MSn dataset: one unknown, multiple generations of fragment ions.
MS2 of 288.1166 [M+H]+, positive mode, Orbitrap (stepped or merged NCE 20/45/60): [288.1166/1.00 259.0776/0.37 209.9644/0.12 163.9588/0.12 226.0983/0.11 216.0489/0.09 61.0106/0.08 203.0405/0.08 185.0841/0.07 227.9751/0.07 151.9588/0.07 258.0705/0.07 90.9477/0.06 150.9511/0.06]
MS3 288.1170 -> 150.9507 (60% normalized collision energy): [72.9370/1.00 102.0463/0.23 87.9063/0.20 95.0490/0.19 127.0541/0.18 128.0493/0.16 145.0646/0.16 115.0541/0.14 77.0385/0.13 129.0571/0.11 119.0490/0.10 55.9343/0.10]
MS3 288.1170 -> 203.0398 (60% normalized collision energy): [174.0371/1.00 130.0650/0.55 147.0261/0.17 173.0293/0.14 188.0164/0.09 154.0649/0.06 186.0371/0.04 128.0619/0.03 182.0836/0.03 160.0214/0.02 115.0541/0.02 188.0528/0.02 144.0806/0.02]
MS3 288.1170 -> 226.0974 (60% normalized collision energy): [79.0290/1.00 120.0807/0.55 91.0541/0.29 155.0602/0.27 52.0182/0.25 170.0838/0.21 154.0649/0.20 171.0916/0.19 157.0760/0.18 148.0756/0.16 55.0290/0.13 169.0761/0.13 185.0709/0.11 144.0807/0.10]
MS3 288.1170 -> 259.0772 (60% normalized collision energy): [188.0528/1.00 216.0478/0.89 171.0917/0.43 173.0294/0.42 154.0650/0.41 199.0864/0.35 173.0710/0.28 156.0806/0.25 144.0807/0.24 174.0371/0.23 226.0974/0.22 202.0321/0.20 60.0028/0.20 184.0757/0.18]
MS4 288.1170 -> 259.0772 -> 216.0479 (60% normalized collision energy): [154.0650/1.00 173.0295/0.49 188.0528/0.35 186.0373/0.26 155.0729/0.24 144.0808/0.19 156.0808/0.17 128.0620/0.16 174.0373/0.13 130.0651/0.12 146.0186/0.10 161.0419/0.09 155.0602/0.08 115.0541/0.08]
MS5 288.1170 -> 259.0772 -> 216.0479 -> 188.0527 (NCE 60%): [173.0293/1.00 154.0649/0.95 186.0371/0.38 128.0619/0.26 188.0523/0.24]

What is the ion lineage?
C15H18N3OS+ -(C2H5)-> C13H13N3OS+ -(CH3N2)-> C12H10NOS+ -(CO)-> C11H10NS+
FORMULA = C15H17N3OS
SMILES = c1(-c2ccc3c(c2)CC(=O)N3C)nc(NCC)sc1C
